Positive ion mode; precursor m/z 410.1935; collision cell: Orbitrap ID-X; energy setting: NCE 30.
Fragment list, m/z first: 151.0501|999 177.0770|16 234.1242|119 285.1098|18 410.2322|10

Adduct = [M+H]+
Formula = C20H23N7O3
Precursor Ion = C20H24N7O3+
Smiles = Cn1cc(-c2cnc(OC3CCN(C(=O)c4cnn5c4OCCC5)CC3)nc2)cn1
